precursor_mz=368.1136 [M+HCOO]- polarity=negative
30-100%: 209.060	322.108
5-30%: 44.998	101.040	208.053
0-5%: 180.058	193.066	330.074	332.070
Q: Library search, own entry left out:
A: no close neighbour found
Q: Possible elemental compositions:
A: C19H17NO4 (-1.1 ppm), C13H18N5O3P (+2.1 ppm), C13H23Cl2N3O2 (-4.1 ppm), C10H16F3N7S (+4.3 ppm); 27 CHNOPSFCl formulas within 5 ppm
Q: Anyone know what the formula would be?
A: C19H17NO4
Q: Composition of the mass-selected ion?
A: C20H18NO6-
Q: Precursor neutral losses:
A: CH2O2 (formic acid from the adduct) to 322.108
Q: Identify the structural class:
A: 2-arylbenzofuran flavonoids
Q: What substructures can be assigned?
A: amide, phenol, benzene ring, morpholine, furan
Q: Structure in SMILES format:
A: c1(-c2ccccc2)oc2ccc(O)cc2c1C(=O)N1CCOCC1
Q: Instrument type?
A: Orbitrap ID-X, MSn scans merged into one pseudo-MS2
Q: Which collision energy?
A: NCE 15/20/40/60 merged
